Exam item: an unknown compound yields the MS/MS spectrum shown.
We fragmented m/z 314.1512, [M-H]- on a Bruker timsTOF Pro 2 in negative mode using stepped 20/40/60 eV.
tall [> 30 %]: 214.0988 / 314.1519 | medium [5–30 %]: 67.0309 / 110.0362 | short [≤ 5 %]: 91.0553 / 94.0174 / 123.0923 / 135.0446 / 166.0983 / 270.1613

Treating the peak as [M-H]- leaves a neutral of 314.1512 + 1.0073 = 315.1585 Da.
Elemental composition C17H21N3O3 (+0.6 ppm, RDBE 9), picked from 34 formulas within 10 ppm.
Annotated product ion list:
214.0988 C12H12N3O-, loss of C5H8O2
166.0983 C8H12N3O-, loss of C9H8O2
135.0446 C8H7O2-, loss of C9H13N3O
110.0362 C4H4N3O-, loss of C13H16O2
94.0174 C4H2N2O-, loss of C13H18NO2
67.0309 C3H3N2-, loss of C14H17NO3
The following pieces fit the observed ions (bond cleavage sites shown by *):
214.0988 *c1ccc(CCNC(=O)c2cnn(*)c2)cc1
166.0983 *NC(=O)c1cnn(C(C)(C)C)c1
135.0446 *Cc1ccc(C(=O)O)cc1
110.0362 *NC(=O)c1cnn(*)c1
The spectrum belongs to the C17H21N3O3 compound CC(C)(C)n1cc(C(=O)NCCc2ccc(C(=O)O)cc2)cn1.
